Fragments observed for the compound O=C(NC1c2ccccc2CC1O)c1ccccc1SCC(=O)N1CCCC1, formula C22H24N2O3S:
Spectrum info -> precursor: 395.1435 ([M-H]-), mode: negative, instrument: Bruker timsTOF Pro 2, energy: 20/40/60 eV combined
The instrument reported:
strong (>30%): 146.061 149.007 246.060 282.060
medium (5-30%): 112.078 238.069 395.143
weak (<5%): 108.006 109.012 134.006 144.046 148.077 150.003
CCS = 193.6
